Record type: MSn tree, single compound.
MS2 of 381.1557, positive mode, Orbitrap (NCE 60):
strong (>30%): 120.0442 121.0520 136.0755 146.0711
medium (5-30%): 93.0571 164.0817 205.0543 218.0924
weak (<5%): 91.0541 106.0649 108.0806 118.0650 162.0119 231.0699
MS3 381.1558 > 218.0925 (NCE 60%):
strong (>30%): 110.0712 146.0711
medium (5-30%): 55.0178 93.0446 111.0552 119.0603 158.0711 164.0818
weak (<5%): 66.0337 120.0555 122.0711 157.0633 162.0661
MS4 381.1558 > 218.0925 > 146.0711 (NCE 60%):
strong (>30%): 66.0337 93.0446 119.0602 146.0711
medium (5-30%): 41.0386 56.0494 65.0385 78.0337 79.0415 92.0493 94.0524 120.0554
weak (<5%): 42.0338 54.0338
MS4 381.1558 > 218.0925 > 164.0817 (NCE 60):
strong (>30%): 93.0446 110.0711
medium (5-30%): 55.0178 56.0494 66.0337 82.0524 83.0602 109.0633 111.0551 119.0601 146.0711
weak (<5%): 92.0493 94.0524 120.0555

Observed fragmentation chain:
C20H21N4O4+ -(C9H9NO2)-> C11H12N3O2+ -(C3H4O2)-> C8H8N3+
C20H21N4O4+ -(C9H9NO2)-> C11H12N3O2+ -(C3H2O)-> C8H10N3O+
What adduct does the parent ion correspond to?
[M+H]+
Which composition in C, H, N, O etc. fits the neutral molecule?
C20H20N4O4
Give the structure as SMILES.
COc1ccccc1N1CC(C(=O)N2CCC(=O)Nc3ccncc32)CC1=O
Which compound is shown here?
1-(2-methoxyphenyl)-4-{2-oxo-1H,2H,3H,4H,5H-pyrido[3,4-b][1,4]diazepine-5-carbonyl}pyrrolidin-2-one
